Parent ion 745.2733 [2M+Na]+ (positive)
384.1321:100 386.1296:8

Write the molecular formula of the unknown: C16H20ClN7O
Which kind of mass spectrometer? Bruker timsTOF Pro 2
CE: 40 eV
CCS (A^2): 258.7
